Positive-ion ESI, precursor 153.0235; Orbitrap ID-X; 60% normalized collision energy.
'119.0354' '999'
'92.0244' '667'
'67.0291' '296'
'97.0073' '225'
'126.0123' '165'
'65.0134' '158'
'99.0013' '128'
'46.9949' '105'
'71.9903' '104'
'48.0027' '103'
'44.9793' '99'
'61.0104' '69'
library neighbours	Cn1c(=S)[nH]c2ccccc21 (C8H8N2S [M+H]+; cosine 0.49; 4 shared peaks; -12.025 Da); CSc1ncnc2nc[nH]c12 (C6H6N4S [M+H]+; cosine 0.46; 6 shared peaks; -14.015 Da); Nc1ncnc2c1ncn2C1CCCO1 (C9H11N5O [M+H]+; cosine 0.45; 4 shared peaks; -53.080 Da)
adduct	[M+H]+
formula	C5H4N4S
class	Imidazopyrimidines / Purines and purine derivatives
smiles	[nH]1cnc2ncnc(S)c12
name	mercaptopurine
